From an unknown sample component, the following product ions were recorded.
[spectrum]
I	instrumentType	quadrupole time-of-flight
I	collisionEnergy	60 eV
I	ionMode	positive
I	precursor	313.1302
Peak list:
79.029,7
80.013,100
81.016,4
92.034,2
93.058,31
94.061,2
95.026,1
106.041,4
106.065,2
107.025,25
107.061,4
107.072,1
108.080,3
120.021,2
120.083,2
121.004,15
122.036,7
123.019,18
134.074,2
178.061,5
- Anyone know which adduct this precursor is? [M+H]+
- Which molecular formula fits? C16H16N4O3
- Detected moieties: amide; nitrile; benzene ring; pyrimidine
- SMILES: CCn1cc(C#N)c(=O)n(CC(=O)N(C)c2ccccc2)c1=O
